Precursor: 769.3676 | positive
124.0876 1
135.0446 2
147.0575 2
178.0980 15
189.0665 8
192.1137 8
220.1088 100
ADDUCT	[2M+H]+
FORMULA	C20H24N4O4
GROUPS	carboxylic acid, amide, lactam, benzene ring, pyrazole
SMILES	CN(Cc1ccc(C(=O)O)cc1)C(=O)C1CCC(=O)N(C)C1c1cnn(C)c1
INSTRUMENT	Bruker timsTOF Pro 2
COLLISION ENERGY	60 eV
CCS	273.9
